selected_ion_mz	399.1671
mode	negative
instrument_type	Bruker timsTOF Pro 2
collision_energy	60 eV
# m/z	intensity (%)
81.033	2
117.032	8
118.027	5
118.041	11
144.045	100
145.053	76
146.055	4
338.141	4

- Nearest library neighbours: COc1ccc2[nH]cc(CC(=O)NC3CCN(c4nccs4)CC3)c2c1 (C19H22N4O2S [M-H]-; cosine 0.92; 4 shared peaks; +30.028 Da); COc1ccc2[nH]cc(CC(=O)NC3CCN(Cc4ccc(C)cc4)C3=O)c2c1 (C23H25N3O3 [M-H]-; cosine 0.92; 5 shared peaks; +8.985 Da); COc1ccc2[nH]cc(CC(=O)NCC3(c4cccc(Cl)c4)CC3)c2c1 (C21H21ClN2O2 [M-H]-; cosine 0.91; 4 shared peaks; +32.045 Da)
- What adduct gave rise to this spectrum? [M+HCOO]-
- exact_mass_neutral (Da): 354.1692
- Candidate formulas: C19H22N4O3 (-0.8 ppm), C13H23N8O2P (+2.1 ppm), C16H31FO3S2 (-2.7 ppm), C14H25F3N4OS (-3.4 ppm), C15H18N10O (+6.8 ppm); 53 CHNOPSFCl formulas within 10 ppm
- Which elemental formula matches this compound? C19H22N4O3
- SMILES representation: C1(Cn2cc(NC(=O)Cc3c[nH]c4ccc(OC)cc34)cn2)CCCO1
